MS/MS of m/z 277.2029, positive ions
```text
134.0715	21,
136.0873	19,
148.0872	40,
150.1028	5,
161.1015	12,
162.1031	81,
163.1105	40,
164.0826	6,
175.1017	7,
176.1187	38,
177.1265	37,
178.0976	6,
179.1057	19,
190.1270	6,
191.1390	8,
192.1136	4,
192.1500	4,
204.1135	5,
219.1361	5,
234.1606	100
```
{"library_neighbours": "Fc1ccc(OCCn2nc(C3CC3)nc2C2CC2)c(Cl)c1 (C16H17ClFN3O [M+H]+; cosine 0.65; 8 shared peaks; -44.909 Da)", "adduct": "[M+H]+", "candidate_formulas": "C12H25FN4O2 (-1.9 ppm), C15H24N4O (+2.2 ppm), C13H29N2O2P (-3.8 ppm), C8H21FN10 (+7.8 ppm); 8 CHNOPSFCl formulas within 10 ppm", "formula": "C15H24N4O", "rdbe": "6", "smiles": "CC1CN(c2ncnc3c2CN(C)CC3)CC(C)(C)O1", "instrument": "Bruker timsTOF Pro 2", "collision_energy": "40 eV", "ccs": "167.6"}
